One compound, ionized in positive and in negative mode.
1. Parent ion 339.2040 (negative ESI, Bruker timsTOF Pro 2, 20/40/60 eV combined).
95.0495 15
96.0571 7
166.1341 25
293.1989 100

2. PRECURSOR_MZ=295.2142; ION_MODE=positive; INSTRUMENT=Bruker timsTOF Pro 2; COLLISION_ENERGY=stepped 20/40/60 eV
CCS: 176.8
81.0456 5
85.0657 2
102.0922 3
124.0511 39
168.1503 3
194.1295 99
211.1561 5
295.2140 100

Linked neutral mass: 294.2058 from 339.2040 as [M+HCOO]-; 294.2069 from 295.2142 as [M+H]+
What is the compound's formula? C15H26N4O2
Write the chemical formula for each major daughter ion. from the [M+HCOO]- precursor, 293.1989 C15H25N4O2-, 166.1341 C9H16N3-, 96.0571 C4H6N3-, 95.0495 C6H7O-
What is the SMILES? Cc1c(NC(=O)NC2(C)CCOC2)cnn1CCC(C)C
